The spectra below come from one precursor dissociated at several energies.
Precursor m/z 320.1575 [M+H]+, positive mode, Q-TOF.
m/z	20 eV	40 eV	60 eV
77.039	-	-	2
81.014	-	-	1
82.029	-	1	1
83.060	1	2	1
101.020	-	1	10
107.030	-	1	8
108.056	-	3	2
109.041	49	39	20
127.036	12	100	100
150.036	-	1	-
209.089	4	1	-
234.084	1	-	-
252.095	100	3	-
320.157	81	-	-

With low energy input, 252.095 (C12H12F2N3O+) is the prominent product ion; with high energy input, 127.036 (C7H5F2+) is.
Formula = C17H19F2N3O
Smiles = Cn1cc(C(=O)N(Cc2cc(F)ccc2F)C2CCCC2)cn1
